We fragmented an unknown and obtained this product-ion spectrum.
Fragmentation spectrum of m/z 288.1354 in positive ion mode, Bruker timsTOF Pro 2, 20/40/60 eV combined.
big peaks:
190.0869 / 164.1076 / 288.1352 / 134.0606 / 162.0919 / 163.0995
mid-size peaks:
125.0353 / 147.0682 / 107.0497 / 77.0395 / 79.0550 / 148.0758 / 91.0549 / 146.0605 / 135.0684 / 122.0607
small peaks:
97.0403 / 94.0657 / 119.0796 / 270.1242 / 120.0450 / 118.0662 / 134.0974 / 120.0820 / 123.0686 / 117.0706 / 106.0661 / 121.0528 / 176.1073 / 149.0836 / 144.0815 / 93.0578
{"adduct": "[M+H]+", "neutral_mass": "287.1270", "precursor_ion": "C15H18N3O3+", "fragments": "190.0869 C11H12NO2+; 164.1076 C10H14NO+; 163.0995 C10H13NO+; 162.0919 C10H12NO+; 134.0606 C8H8NO+", "diagnostic_ions": "77.0395 = phenyl", "formula": "C15H17N3O3", "rdbe": "9", "groups": "amide; benzene ring", "smiles": "Cc1ccc2c(c1)N(C(=O)Cc1nnc(C)o1)CC(C)O2"}
